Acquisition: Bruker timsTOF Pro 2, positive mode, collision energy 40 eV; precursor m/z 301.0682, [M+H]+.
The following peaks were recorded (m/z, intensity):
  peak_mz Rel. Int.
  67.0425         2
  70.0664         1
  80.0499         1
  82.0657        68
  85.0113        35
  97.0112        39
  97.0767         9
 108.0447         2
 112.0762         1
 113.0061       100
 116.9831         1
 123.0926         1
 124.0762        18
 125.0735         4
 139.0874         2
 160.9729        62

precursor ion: C12H17N2O3S2+
formula: C12H16N2O3S2
rdbe: 6
groups: sulfonamide; thiophene
smiles: Cc1ccc(S(=O)(=O)NCCc2c(C)noc2C)s1
